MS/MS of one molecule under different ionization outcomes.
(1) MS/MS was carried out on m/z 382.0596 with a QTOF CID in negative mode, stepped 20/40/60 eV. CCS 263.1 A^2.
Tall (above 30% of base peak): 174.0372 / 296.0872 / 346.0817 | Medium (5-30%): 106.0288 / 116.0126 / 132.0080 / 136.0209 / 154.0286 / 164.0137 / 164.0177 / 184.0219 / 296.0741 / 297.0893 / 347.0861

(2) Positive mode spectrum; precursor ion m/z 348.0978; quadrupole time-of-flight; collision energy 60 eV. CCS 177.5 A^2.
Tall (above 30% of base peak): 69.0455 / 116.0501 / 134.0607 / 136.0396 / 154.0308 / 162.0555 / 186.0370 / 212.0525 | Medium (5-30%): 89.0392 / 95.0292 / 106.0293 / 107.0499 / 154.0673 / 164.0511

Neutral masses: 347.0902 from 382.0596 as [M+Cl]-, 347.0905 from 348.0978 as [M+H]+.
FORMULA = C14H13F4N3O3
FRAGMENTS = from the [M+Cl]- precursor, 346.0817 C14H12F4N3O3-; 296.0872 C13H12F2N3O3-; 184.0219 C8H4F2NO2-; 174.0372 C7H6F2NO2-; 106.0288 C6H4NO-
SMILES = CC(C(=O)Nc1ccc(OC(F)F)cc1OC(F)F)n1ccnc1
